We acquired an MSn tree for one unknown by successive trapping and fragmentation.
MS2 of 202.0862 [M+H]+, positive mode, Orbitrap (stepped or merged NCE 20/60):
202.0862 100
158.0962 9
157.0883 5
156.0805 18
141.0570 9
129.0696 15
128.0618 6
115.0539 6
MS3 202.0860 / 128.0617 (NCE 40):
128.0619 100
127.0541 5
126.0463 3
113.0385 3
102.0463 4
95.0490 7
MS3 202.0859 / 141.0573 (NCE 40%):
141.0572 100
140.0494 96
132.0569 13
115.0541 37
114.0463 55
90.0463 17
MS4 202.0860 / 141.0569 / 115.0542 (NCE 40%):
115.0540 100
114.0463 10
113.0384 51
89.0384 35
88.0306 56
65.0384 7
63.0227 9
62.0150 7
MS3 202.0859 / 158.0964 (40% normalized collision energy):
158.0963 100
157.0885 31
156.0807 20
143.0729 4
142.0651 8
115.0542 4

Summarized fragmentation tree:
C12H12NO2+, minus C2H5O2 gives C10H7N+, minus CN gives C9H7+
C12H12NO2+, minus CO2 gives C11H12N+
FORMULA: C12H11NO2
NAME: 2,6-Dimethylquinoline-3-carboxylic acid
SMILES: Cc1ccc2nc(C)c(C(=O)O)cc2c1
